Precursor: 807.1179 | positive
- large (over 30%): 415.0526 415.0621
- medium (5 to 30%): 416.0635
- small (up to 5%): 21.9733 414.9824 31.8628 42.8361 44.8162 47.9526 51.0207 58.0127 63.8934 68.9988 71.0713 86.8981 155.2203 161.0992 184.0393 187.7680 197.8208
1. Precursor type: [2M+Na]+
2. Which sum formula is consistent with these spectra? C15H15F3N2O5S
3. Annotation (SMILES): NC(=O)C1CCS(=O)(=O)C12CN(C(=O)c1ccc(C(F)(F)F)c(O)c1)C2
4. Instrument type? Bruker timsTOF Pro 2
5. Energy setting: 20 eV
6. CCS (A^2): 274.1
